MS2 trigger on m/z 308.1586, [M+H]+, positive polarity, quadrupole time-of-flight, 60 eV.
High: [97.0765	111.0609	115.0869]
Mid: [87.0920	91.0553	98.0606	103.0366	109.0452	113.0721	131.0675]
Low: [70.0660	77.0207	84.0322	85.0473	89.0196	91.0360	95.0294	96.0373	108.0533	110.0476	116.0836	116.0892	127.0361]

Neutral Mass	307.1508
Precursor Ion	C13H21F3N3O2+
Formula	C13H20F3N3O2
Smiles	N(C(=O)NC1CCN(C)C1=O)C1CCCC(C(F)(F)F)C1
